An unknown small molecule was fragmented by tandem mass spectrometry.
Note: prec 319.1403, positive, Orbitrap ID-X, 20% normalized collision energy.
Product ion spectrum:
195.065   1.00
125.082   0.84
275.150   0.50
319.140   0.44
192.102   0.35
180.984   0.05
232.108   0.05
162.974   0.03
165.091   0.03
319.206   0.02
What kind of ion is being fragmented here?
[M+H]+
Write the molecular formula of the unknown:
C15H18N4O4
Deduced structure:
O(C)c1cc(OC)cc(C(C(=O)O)N2CCn3ncnc3C2)c1
